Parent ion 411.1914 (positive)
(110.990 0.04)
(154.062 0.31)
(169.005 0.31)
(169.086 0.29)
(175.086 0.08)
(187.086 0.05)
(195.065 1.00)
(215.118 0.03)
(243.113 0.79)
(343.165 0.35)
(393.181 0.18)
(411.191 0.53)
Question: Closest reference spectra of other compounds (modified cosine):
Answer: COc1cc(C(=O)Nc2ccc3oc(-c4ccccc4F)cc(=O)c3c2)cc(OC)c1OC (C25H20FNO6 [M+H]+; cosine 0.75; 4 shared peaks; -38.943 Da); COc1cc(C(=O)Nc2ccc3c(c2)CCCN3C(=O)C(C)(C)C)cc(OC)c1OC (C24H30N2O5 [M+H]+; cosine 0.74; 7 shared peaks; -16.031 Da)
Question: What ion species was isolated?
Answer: [M+H]+
Question: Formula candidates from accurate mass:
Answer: C23H26N2O5 (-0.1 ppm), C16H26N8O3S (-1.8 ppm), C18H32ClF5S (+1.9 ppm), C16H29ClF2N6S (+2.5 ppm), C16H23F5N6O (-3.0 ppm); 61 CHNOPSFCl formulas within 5 ppm
Question: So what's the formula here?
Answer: C23H26N2O5
Question: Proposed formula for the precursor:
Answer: C23H27N2O5+
Question: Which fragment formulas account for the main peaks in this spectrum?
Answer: 343.165 C19H23N2O4+; 243.113 C14H15N2O2+; 195.065 C10H11O4+; 169.086 C9H13O3+; 154.062 C8H10O3+
Question: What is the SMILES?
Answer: COc1cc(C(=O)Nc2ccc3c(c2)N(C(=O)C2CC2)CCC3)cc(OC)c1OC
Question: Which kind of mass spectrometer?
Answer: Orbitrap ID-X
Question: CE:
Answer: NCE 30
